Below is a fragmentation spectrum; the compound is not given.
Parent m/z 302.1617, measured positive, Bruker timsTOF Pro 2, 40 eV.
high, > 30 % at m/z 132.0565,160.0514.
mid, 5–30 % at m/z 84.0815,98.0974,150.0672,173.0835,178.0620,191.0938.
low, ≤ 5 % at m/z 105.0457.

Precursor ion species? [M+H]+
exact_mass_neutral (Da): 301.1539
What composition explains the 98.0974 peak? C6H12N+
Proposed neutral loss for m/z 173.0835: C6H11NO2
Formula: C15H19N5O2
Compound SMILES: CN(C(=O)c1ccnc2c1ncn2C)C1CCCCNC1=O
